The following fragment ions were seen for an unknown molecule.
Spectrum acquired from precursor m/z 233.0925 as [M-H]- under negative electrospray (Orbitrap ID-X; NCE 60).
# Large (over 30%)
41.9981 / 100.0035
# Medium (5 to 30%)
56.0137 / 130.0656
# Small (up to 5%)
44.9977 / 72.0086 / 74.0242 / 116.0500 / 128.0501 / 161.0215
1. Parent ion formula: C12H13N2O3-
2. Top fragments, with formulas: 100.0035 C3H2NO3-, 56.0137 C2H2NO-, 41.9981 CNO-
3. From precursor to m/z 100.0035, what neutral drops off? C9H11N
4. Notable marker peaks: 74.0242 = glycinate; 41.9981 = cyanate
5. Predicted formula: C12H14N2O3
6. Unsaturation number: 7
7. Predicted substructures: carboxylic acid; urea; benzene ring
8. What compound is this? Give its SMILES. O=C(O)CNC(=O)N1CCc2ccccc2C1
